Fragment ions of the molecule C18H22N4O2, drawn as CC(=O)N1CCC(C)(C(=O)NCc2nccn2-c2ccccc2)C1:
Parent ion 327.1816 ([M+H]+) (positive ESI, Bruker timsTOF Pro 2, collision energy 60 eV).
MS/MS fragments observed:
strong (>30%): 84.0807 [C5H10N+] 103.0543 130.0653 156.0686 [C10H8N2+] 157.0760 [C10H9N2+]
medium (5-30%): 77.0385 [C6H5+] 82.0648 [C5H8N+] 104.0511 116.0499 117.0572 145.0765 [C9H9N2+] 155.0609 [C10H7N2+]
weak (<5%): 67.0540 [C5H7+] 68.0495 [C4H6N+] 69.0570 [C4H7N+] 89.0383 90.0458
